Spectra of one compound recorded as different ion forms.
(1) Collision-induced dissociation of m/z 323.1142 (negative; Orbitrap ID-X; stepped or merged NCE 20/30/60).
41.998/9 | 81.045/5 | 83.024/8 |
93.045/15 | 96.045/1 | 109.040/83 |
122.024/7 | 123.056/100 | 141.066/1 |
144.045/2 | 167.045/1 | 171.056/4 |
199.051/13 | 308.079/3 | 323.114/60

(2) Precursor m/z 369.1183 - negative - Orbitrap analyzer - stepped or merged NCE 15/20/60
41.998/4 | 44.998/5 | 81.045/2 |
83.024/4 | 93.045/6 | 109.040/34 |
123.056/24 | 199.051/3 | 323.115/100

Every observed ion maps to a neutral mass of 324.1215 from 323.1142 as [M-H]-; 324.1201 from 369.1183 as [M+HCOO]-.
1. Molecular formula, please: C17H16N4O3
2. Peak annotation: from the [M-H]- precursor, 199.051 C11H7N2O2-, 123.056 C6H7N2O-, 109.040 C5H5N2O-, 93.045 C5H5N2-, 41.998 CNO-
3. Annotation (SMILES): Cc1cc(=O)n(CC(=O)NCc2ccc(-c3ccoc3)nc2)cn1
